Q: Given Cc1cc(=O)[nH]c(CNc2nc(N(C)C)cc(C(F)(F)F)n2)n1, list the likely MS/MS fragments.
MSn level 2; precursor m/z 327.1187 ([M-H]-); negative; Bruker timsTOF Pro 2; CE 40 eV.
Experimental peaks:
327.1189 100
109.0407 81
244.0819 23
205.0706 18
312.0959 6
189.0403 5
187.0621 5
122.0485 5
136.0524 4
160.0125 4
282.0602 3
200.0311 3
325.1058 3
163.0620 3
134.0371 2
296.0766 2
